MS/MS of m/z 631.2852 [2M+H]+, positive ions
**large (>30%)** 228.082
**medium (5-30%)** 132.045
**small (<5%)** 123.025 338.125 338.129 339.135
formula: C17H18FN3O2
fragments: 228.082 C14H11FNO+, 132.045 C8H6NO+
groups: amide, urea, benzene ring, aryl fluoride
smiles: CCNC(=O)NCc1cccc(NC(=O)c2cccc(F)c2)c1
instrument: Bruker timsTOF Pro 2
collision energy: 60 eV
ccs: 241.8
